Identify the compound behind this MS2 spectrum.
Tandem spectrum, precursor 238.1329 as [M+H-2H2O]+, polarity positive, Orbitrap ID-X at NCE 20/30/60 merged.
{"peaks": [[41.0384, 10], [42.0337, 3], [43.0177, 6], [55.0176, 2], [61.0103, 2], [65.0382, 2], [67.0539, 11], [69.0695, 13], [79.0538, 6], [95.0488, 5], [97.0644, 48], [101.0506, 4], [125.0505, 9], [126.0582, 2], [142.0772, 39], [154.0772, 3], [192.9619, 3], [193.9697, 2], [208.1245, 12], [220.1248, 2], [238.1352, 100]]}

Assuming [M+H-2H2O]+, subtracting the adduct gives 238.1329 + 35.0139 = 273.1468 Da for the neutral.
For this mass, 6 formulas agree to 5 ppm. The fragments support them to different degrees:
C15H19N3O2 -3.6 ppm, 48%
Consensus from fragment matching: C15H19N3O2 (-3.6 ppm error, RDBE 8).
Main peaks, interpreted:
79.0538 C6H7+, loss of C9H9N3
67.0539 C5H7+, loss of C10H9N3
41.0384 C3H5+, loss of C12H11N3
Candidate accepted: COCC(C)C(=O)NCc1ccccc1-n1ccnc1, C15H19N3O2.
